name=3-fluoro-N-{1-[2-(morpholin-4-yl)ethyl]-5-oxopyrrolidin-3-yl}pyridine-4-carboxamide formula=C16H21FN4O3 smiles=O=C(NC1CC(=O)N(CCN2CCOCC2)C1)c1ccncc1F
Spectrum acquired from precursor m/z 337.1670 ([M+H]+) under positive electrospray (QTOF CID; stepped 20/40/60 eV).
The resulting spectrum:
dominant [> 30 %]:
337.1677, 110.0605
intermediate [5–30 %]:
250.0994, 82.0659
minor [≤ 5 %]:
197.1292, 114.0919
